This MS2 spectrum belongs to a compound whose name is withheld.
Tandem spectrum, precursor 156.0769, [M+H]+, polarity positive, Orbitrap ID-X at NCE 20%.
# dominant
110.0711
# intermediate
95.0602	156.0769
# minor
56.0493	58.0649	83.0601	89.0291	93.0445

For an [M+H]+ ion, the uncharged species has mass 156.0769 - 1.0073 = 155.0696 Da.
Within 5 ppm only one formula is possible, C6H9N3O2, with an error of +0.9 ppm and RDBE 4.
Annotated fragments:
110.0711 C5H8N3+, loss of formic acid (or H2O + CO) (CH2O2); histidine immonium
95.0602 C5H7N2+, loss of CH3NO2
Portions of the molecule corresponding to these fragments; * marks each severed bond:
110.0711 *C(N)Cc1cnc[nH]1
95.0602 *C(*)Cc1cnc[nH]1
The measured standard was L-histidine (C6H9N3O2), SMILES C(c1cnc[nH]1)C(N)C(=O)O.
What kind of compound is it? Carboxylic acids and derivatives / Amino acids, peptides, and analogues
Reported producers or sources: Caenorhabditis elegans, Phaseolus vulgaris, Trigonella foenum-graecum, Saccharomyces cerevisiae and 12 more
